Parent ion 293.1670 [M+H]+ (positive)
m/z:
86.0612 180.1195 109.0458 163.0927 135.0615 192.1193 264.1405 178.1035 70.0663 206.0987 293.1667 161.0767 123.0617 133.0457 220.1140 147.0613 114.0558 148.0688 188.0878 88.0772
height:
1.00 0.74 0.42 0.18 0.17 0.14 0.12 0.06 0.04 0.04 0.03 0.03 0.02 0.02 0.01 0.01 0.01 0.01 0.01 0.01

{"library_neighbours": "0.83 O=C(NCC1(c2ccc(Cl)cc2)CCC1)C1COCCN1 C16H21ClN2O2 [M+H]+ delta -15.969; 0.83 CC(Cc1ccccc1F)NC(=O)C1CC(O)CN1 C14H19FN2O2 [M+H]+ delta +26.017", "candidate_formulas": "C9H21FN8S (+1.1 ppm), C17H25O2P (+1.7 ppm), C16H21FN2O2 (+3.5 ppm), C19H20N2O (+7.4 ppm); 17 CHNOPSFCl formulas within 10 ppm", "formula": "C16H21FN2O2", "fragments": "264.1405 C15H19FNO2+, 192.1193 C12H15FN+, 180.1195 C11H15FN+, 178.1035 C11H13FN+, 163.0927 C11H12F+, 135.0615 C9H8F+, 109.0458 C7H6F+, 86.0612 C4H8NO+", "smiles": "O=C(C1CNCCO1)N1CCCC1Cc1cccc(F)c1", "instrument": "Bruker timsTOF Pro 2", "collision_energy": "40 eV", "ccs": "165.2"}
